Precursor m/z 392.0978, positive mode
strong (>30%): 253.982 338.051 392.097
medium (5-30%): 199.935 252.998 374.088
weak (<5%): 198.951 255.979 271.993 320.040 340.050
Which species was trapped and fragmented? [M+H]+. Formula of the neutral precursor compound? C18H22BrN3O2. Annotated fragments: 374.088 C18H21BrN3O+, 338.051 C14H17BrN3O2+, 253.982 C10H9BrNO2+, 252.998 C10H10BrN2O+, 199.935 C6H3BrNO2+. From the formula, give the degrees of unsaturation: 9. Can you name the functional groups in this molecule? amide, nitrile, pyridine, aryl bromide. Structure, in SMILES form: N#CC1CCC(CNC(=O)c2cc(Br)cnc2OCC2CC2)CC1. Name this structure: 5-bromo-N-[(4-cyanocyclohexyl)methyl]-2-(cyclopropylmethoxy)pyridine-3-carboxamide. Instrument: Bruker timsTOF Pro 2. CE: 20 eV. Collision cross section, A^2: 195.8.
